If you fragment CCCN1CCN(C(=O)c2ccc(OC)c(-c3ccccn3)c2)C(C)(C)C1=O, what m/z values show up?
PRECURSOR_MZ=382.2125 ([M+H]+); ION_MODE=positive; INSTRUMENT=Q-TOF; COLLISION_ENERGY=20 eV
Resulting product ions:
212.071 0.936
269.129 0.045
297.144 0.191
354.218 0.049
382.213 1.000
